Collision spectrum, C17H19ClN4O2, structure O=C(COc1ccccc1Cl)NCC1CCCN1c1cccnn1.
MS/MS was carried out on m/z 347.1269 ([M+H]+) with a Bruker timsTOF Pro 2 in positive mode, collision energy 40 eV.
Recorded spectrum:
81.0451 3
96.0563 3
108.0563 46
120.0563 7
133.0644 3
134.0719 13
135.0793 4
141.0109 4
148.0878 20
160.0880 21
162.1034 100
347.1279 7
